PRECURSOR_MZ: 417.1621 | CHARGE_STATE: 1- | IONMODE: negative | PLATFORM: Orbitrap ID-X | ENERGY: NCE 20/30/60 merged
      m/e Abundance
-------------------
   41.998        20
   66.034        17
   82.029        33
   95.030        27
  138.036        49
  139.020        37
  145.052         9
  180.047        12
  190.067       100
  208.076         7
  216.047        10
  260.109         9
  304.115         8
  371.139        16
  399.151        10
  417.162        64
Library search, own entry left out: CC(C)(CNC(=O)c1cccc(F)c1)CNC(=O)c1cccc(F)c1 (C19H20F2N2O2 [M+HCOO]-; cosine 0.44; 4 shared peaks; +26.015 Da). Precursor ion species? [M-H]-. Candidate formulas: C25H23FN2O3 (+0.3 ppm), C27H27ClO2 (-1.4 ppm), C15H32FN2O6PS (-2.1 ppm); 78 CHNOPSFCl formulas within 5 ppm. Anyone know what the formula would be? C25H23FN2O3. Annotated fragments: 190.067 C11H9FNO-, 138.036 C7H5FNO-, 82.029 C4H4NO-. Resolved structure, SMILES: O=C(NCc1ccc(-c2ccccc2)cc1)C1CC(O)CN1C(=O)c1ccc(F)cc1.
